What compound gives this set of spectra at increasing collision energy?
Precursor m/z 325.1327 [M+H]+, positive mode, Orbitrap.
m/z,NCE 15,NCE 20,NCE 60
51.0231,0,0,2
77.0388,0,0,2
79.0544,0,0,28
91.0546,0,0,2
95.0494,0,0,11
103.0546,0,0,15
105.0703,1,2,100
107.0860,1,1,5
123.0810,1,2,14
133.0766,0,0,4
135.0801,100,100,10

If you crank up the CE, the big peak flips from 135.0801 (C9H11O+) to 105.0703 (C8H9+).
- Interpreted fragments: 135.0801 C9H11O+; 123.0810 C8H11O+; 105.0703 C8H9+; 103.0546 C8H7+; 79.0544 C6H7+
- Provide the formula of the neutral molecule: C14H20N4O3S
- Please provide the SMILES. COc1ccc(C)cc1Cn1nnc(C(C)(C)S(C)(=O)=O)n1
